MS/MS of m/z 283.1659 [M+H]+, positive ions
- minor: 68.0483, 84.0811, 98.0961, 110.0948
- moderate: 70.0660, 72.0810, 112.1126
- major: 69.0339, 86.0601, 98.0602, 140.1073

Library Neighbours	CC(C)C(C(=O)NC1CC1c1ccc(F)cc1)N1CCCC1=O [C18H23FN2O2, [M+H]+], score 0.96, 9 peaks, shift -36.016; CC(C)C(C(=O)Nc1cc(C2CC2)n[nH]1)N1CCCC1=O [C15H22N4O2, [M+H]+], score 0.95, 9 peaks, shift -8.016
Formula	C14H22N2O4
Fragments	140.1073 C8H14NO+; 86.0601 C4H8NO+; 69.0339 C4H5O+
Name	1-[3-methyl-2-(2-oxopyrrolidin-1-yl)butanoyl]pyrrolidine-3-carboxylic acid
Smiles	CC(C)C(C(=O)N1CCC(C(=O)O)C1)N1CCCC1=O
Instrument	Bruker timsTOF Pro 2
Collision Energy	60 eV
Ccs	161.5
